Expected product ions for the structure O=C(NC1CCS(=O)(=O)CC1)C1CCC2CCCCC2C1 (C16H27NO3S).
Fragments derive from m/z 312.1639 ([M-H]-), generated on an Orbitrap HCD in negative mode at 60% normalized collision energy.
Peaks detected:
HIGH (30-100%) | 63.9619
MID (5-30%) | 64.9697, 180.1387
LOW (0-5%) | 41.9981, 183.0115, 184.0148, 193.1588, 248.2020
